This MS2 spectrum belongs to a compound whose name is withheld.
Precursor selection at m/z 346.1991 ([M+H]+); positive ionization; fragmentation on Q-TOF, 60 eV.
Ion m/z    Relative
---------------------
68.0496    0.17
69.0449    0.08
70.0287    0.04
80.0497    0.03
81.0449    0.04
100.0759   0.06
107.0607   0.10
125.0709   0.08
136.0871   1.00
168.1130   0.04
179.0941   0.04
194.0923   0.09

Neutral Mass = 345.1913
Precursor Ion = C16H24N7O2+
Fragments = 194.0923 C9H12N3O2+, 136.0871 C7H10N3+, 125.0709 C6H9N2O+, 107.0607 C6H7N2+, 100.0759 C5H10NO+, 81.0449 C4H5N2+, 69.0449 C3H5N2+, 68.0496 C4H6N+
Diagnostic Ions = 100.0759 = methylene-morpholinium
Formula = C16H23N7O2
Rdbe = 9
Groups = urea, morpholine, pyrazole
Smiles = Cc1nc2n(n1)CCCC2NC(=O)N1CCOC(Cn2cccn2)C1
